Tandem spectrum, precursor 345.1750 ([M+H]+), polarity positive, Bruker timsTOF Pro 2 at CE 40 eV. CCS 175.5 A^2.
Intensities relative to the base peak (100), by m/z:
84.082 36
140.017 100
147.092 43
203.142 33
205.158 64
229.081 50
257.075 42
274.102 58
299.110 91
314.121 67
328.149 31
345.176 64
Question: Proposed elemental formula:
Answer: C18H24N4OS
Question: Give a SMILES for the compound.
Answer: CCN1CCN(c2cccc(NCc3cc(C(N)=O)cs3)c2)CC1
